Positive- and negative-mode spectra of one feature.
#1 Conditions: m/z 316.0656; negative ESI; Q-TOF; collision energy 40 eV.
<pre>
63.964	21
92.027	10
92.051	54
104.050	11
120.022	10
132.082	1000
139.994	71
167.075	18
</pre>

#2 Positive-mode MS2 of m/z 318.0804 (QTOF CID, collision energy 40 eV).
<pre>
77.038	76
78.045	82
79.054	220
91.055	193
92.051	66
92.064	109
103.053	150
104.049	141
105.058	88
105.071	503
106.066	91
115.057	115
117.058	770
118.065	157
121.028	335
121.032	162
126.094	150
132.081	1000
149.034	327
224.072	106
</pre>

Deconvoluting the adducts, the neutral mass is 317.0729 from 316.0656 as [M-H]-; 317.0731 from 318.0804 as [M+H]+.
1. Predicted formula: C16H15NO4S
2. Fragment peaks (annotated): from the [M+H]+ precursor, 132.081 C9H10N+, 121.028 C7H5O2+, 104.049 C7H6N+, 91.055 C7H7+, 79.054 C6H7+
3. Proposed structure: C=CCN(c1ccccc1)S(=O)(=O)c1cccc(C(=O)O)c1
